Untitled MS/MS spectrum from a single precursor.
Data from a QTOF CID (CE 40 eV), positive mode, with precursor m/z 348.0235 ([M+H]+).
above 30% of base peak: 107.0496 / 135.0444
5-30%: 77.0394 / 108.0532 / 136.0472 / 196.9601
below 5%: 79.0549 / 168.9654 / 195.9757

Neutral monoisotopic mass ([M+H]+): 348.0235 - 1.0073 = 347.0162 Da
Allowing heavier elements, C16H14BrNO3 fits at +1.5 ppm (RDBE 10).
What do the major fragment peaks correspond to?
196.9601 C8H6BrO+, loss of C8H9NO2
195.9757 C8H7BrN+, loss of C8H8O3
135.0444 C8H7O2+, loss of C8H8BrNO
107.0496 C7H7O+, loss of C9H8BrNO2
77.0394 C6H5+, loss of C10H10BrNO3; phenyl
Pieces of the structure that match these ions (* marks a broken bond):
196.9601 *C(=O)c1ccc(C)cc1Br
135.0444 *Cc1ccc(C(=O)O)cc1
107.0496 *C(=O)c1ccc(*)cc1
77.0394 *c1ccc(*)cc1
Compound: 4-{[(2-bromo-4-methylphenyl)formamido]methyl}benzoic acid. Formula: C16H14BrNO3. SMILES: Cc1ccc(C(=O)NCc2ccc(C(=O)O)cc2)c(Br)c1.
